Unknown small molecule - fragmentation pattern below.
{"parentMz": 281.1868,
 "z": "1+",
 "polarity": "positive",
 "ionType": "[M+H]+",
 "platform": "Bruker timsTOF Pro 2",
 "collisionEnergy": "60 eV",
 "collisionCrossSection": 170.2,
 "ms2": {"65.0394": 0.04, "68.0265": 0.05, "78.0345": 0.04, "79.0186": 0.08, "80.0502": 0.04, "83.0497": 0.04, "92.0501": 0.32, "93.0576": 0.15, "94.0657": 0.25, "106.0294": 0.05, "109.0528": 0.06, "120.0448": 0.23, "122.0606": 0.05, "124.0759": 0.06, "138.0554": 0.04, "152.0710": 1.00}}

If [M+H]+ is correct, the neutral compound is 281.1868 - 1.0073 = 280.1795 Da.
My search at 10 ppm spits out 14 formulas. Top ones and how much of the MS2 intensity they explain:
C8H24N8OS +0.5 ppm, 45%
C15H24N2O3 +3.0 ppm, 100%
C13H21FN6 -5.9 ppm, 34%
C10H25ClN6O +6.0 ppm, 47%
C9H25N6O2P +6.6 ppm, 12%
Selected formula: C15H24N2O3 (error +3.0 ppm, RDBE 5).
Sub-formulas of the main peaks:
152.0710 C8H10NO2+, loss of C7H15NO
124.0759 C7H10NO+, loss of C8H15NO2
120.0448 C7H6NO+, loss of C8H19NO2
94.0657 C6H8N+, loss of C9H17NO3
93.0576 C6H7N+, loss of C9H18NO3
92.0501 C6H6N+, loss of C9H19NO3
79.0186 C5H3O+, loss of C10H22N2O2
Give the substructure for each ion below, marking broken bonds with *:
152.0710 *Cc1cc(C(=O)OC)n(C)c1
120.0448 *Cc1cc(C(*)=O)n(C)c1
94.0657 *Cc1cc(*)n(C)c1
93.0576 *Cc1cc(*)n(C)c1
So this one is methyl 4-{[2-ethyl-2-(hydroxymethyl)pyrrolidin-1-yl]methyl}-1-methyl-1H-pyrrole-2-carboxylate, C15H24N2O3, with SMILES CCC1(CO)CCCN1Cc1cc(C(=O)OC)n(C)c1.
